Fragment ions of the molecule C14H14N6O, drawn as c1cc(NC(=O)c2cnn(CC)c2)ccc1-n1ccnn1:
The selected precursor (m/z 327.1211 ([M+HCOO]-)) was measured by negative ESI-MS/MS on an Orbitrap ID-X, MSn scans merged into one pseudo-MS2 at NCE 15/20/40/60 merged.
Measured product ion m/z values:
mz = [41.9984,44.9977,65.0144,67.0300,95.0615,117.0459,129.0458,130.0536,131.0614,155.0615,157.0407,253.1095,281.1153]
i = [9,7,3,29,53,3,3,9,31,2,45,6,100]
